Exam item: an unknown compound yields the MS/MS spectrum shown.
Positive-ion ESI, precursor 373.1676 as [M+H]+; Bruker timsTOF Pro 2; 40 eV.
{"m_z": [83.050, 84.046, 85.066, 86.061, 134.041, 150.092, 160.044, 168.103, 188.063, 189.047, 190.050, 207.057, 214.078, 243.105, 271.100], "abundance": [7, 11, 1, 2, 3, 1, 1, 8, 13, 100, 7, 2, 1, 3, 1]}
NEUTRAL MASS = 372.1598
PRECURSOR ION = C19H22FN4O3+
FRAGMENTS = 189.047 C10H6FN2O+, 188.063 C10H7FN3+, 84.046 C4H6NO+, 83.050 C5H7O+
FORMULA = C19H21FN4O3
RDBE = 11
GROUPS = amide; lactam; benzene ring; pyrazole; aryl fluoride
SMILES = O=C(NC1CCN(C2CCOCC2)C1=O)c1ccn(-c2ccccc2F)n1
NAME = 1-(2-fluorophenyl)-N-[1-(oxan-4-yl)-2-oxopyrrolidin-3-yl]-1H-pyrazole-3-carboxamide
